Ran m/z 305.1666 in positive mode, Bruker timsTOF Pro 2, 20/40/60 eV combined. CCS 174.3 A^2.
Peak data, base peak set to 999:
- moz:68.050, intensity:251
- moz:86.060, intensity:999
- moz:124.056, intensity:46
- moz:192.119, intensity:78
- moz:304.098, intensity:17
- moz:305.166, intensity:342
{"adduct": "[M+H]+", "neutral_mass": "304.1587", "candidate_formulas": "C17H21FN2O2 (+2.0 ppm), C9H20N8O4 (-4.7 ppm), C11H23F3N2O4 (-5.5 ppm); 23 CHNOPSFCl formulas within 10 ppm", "formula": "C17H21FN2O2", "smiles": "O=C(C1CC(O)CN1)N1CC2(CCCC2)c2c(F)cccc21"}
